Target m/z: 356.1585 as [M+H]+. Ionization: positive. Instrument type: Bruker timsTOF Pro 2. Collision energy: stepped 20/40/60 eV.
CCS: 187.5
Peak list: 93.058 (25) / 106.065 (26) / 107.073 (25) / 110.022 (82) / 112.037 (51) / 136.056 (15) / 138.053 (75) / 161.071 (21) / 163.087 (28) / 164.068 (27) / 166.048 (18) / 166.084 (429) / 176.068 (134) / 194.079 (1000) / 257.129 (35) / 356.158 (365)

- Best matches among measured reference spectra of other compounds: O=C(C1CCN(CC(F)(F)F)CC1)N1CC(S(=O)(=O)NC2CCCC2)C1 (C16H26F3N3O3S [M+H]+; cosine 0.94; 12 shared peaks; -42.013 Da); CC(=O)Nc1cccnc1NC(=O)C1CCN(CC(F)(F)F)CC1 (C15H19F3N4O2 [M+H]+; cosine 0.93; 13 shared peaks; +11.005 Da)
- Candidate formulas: C17H20F3N3O2 (+1.3 ppm), C12H23F6N3S (-1.3 ppm), C11H23ClFN7O3 (-6.4 ppm), C23H18FN3 (+7.7 ppm); 59 CHNOPSFCl formulas within 10 ppm
- Chemical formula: C17H20F3N3O2
- Translate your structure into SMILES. O=C1CCc2ccc(NC(=O)C3CCN(CC(F)(F)F)CC3)cc2N1
